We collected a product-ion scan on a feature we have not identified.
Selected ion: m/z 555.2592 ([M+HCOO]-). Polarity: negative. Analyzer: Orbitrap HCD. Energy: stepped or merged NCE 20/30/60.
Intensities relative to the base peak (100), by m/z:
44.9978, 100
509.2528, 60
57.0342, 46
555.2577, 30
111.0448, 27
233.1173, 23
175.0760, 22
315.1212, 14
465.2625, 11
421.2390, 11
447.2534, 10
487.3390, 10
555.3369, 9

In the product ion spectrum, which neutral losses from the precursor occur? CH2O2 (formic acid from the adduct) to 509.2528. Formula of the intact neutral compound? C30H38O7. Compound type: Lipids and lipid-like molecules / Prenol lipids. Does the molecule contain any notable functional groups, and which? lactone; ketone; alcohol. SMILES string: C=C1C(=O)OC2CC(C)C3(O)C=C(C(C)=O)C4(CC3CC12)C(=O)OC1CC(C)C(CCC(C)=O)=CCC14. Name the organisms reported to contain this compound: Xanthium strumarium, Xanthium pungens.
